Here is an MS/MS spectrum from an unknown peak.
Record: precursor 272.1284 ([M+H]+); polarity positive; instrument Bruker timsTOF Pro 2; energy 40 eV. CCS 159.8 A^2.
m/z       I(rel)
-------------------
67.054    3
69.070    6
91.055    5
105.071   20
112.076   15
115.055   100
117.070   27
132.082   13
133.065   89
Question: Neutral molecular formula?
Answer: C16H17NO3
Question: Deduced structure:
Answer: O=C(NC1CC(C(=O)O)c2ccccc21)C1CC=CC1
